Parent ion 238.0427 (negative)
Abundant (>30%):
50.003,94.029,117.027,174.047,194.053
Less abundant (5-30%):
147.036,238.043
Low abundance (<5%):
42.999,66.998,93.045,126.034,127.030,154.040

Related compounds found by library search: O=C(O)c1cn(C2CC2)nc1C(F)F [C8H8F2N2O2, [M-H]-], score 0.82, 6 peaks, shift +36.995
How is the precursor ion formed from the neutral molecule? [M-H]-
Neutral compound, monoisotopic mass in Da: 239.0506
Composition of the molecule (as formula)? C10H7F2N3O2
IHD? 8
Give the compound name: 5-(difluoromethyl)-1-(pyridin-4-yl)-1H-pyrazole-4-carboxylic acid
Best-matching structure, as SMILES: O=C(O)c1cnn(-c2ccncc2)c1C(F)F
Instrument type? Orbitrap ID-X
Which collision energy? stepped or merged NCE 15/20/60
